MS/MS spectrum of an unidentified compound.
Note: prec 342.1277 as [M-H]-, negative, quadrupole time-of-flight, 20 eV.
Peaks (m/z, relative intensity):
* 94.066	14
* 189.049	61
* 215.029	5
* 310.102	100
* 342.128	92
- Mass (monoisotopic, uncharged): 343.1354
- Precursor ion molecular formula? C18H20N3O2S-
- What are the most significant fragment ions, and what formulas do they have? 310.102 C17H16N3OS-; 189.049 C10H9N2S-; 94.066 C6H8N-
- m/z 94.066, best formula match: C6H8N-
- Losses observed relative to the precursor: CH4O (methanol) to 310.102
- Which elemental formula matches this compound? C18H21N3O2S
- double_bond_equivalents: 10
- Notes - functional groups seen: methoxy; urea; benzene ring; thiazole
- Candidate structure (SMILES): COCC1=CCN(C(=O)Nc2nc(Cc3ccccc3)cs2)CC1
- Best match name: N-(4-benzyl-1,3-thiazol-2-yl)-4-(methoxymethyl)-1,2,3,6-tetrahydropyridine-1-carboxamide
